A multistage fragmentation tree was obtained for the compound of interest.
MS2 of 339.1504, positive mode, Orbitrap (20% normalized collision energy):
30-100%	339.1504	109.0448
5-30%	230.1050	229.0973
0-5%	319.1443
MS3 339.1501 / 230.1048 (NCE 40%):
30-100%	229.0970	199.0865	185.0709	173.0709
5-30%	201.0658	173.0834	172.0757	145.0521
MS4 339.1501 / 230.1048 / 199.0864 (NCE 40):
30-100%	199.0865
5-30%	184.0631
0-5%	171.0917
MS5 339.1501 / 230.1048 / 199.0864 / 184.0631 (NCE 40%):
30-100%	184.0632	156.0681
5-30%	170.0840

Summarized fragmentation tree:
C20H20FN2O2+, minus C7H6F gives C13H14N2O2+, minus CH3O gives C12H11N2O+, minus CH3 gives C11H8N2O+
Adduct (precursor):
[M+H]+
Identify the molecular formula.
C20H19FN2O2
Deduced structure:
Fc1ccc(COc2cccc3ccc(N4CCOCC4)nc23)cc1
